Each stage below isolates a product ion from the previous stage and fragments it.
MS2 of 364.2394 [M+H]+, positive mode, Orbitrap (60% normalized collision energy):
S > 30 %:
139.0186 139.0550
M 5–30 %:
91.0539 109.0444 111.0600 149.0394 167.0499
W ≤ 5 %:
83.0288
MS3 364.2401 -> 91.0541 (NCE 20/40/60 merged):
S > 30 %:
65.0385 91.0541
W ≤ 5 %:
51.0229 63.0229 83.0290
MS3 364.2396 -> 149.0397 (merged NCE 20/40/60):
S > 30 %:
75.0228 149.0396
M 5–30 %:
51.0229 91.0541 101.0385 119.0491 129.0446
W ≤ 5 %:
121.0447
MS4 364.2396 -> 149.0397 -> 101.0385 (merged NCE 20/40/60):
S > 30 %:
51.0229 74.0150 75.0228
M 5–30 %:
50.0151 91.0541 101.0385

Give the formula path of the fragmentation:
C20H31FN3O2+ -(C13H24FN3O2)-> C7H7+
C20H31FN3O2+ -(C11H25N3O)-> C9H6FO+ -(CHFO)-> C8H5+
FORMULA	C20H30FN3O2
SMILES	CCOc1c(F)cccc1C(=O)N1CCC(CN2CCN(C)CC2)CC1
